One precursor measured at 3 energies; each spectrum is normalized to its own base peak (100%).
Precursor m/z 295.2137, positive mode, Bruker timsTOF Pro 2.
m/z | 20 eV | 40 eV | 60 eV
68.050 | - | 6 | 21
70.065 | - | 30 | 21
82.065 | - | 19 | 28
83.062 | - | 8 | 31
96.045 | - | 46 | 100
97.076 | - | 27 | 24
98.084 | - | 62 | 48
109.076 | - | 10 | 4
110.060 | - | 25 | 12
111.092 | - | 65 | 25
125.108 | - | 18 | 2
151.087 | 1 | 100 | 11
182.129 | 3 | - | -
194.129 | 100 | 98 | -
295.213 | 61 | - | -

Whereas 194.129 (C10H16N3O+) is the most intense fragment under gentle conditions, 96.045 (C5H6NO+) prevails under harsh ones.
Which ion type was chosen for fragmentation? [M+H]+
Fragment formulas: 194.129 C10H16N3O+, 151.087 C8H11N2O+, 125.108 C7H13N2+, 111.092 C6H11N2+, 110.060 C6H8NO+, 98.084 C5H10N2+, 97.076 C5H9N2+, 96.045 C5H6NO+
Molecular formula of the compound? C15H26N4O2
Best-matching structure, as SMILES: C1CN(CCC(=O)NC(C)C)CCN1Cc1cc(C)no1
Compound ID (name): 3-{4-[(3-methyl-1,2-oxazol-5-yl)methyl]piperazin-1-yl}-N-(propan-2-yl)propanamide
